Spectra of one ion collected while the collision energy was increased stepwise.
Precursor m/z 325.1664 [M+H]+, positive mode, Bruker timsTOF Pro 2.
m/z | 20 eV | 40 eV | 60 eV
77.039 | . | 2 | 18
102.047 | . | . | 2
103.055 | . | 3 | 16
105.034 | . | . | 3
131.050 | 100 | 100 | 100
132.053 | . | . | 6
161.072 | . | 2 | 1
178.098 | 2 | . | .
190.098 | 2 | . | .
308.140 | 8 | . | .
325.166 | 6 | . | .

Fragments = 131.050 C9H7O+; 103.055 C8H7+; 77.039 C6H5+
Formula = C18H20N4O2
Smiles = NC(=O)c1cnn2c1CC(CNCc1cc3ccccc3o1)CC2
